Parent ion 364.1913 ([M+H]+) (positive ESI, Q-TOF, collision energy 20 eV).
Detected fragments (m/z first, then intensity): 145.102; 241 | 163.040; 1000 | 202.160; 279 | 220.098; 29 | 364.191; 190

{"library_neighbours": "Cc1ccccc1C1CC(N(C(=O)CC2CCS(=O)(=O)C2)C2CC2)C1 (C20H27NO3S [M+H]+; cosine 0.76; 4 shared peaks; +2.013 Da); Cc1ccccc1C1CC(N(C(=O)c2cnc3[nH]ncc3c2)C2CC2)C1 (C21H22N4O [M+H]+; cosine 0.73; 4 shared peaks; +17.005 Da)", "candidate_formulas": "C23H25NO3 (+1.6 ppm), C13H26FN7O2S (-3.4 ppm), C21H24F3NO (+8.3 ppm), C18H23F2N5O (-8.4 ppm); 46 CHNOPSFCl formulas within 10 ppm", "formula": "C23H25NO3", "name": "2-(4-{cyclopropyl[3-(2-methylphenyl)cyclobutyl]carbamoyl}phenyl)acetic acid", "smiles": "Cc1ccccc1C1CC(N(C(=O)c2ccc(CC(=O)O)cc2)C2CC2)C1"}
